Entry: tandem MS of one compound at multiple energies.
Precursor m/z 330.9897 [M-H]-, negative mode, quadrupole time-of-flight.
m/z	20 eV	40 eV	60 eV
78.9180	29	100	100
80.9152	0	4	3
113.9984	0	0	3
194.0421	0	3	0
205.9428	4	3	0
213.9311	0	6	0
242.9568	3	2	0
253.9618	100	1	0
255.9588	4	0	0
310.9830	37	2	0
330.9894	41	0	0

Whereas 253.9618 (C10H6BrFNO-) is the most intense fragment under gentle conditions, 78.9180 (Br-) prevails under harsh ones.
FORMULA: C12H11BrF2N2O2
SMILES: CNC(=O)C1(C(=O)Nc2cc(Br)c(F)cc2F)CC1
